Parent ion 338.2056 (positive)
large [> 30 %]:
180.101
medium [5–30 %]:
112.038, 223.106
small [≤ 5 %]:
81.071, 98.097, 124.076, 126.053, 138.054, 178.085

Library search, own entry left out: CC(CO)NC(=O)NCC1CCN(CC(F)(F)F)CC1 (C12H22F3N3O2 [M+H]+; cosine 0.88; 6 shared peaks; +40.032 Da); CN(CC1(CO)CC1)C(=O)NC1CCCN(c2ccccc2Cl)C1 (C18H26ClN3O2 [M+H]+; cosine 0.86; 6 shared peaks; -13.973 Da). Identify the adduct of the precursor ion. [M+H]+. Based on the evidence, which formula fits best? C15H26F3N3O2. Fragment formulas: 223.106 C9H14F3N2O+, 180.101 C8H13F3N+, 126.053 C4H7F3N+, 112.038 C3H5F3N+, 81.071 C6H9+. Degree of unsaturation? 3. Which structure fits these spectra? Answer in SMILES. O=C(NCC1CCN(CC(F)(F)F)CC1)NC1CCC(O)CC1. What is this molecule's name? 3-[(1r,4r)-4-hydroxycyclohexyl]-1-{[1-(2,2,2-trifluoroethyl)piperidin-4-yl]methyl}urea. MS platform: Bruker timsTOF Pro 2. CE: 40 eV. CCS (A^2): 182.2.
